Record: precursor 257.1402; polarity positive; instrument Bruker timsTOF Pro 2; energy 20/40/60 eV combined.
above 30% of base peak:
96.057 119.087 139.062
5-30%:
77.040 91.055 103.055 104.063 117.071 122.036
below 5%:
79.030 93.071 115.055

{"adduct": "[M+H]+", "neutral_mass": "256.1324", "formula": "C14H16N4O", "groups": "urea, benzene ring", "smiles": "Cc1ccccc1C(C)NC(=O)Nc1cccnn1"}
